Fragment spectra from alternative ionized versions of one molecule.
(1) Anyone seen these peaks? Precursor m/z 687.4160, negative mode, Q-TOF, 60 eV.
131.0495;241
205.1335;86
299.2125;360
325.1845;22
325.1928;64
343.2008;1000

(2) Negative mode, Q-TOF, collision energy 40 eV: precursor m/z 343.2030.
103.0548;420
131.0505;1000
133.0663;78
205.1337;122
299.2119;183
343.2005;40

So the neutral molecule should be 344.2116 from 687.4160 as [2M-H]-, 344.2103 from 343.2030 as [M-H]-.
FORMULA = C20H28N2O3
FRAGMENTS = from the [M-H]- precursor, 299.2119 C19H27N2O-, 205.1337 C12H17N2O-, 133.0663 C9H9O-, 131.0505 C9H7O-, 103.0548 C8H7-
SMILES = CN1CCN(C(=O)CCc2ccccc2C(=O)O)C2(CCCCC2)C1
NAME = 2-(3-{4-methyl-1,4-diazaspiro[5.5]undecan-1-yl}-3-oxopropyl)benzoic acid
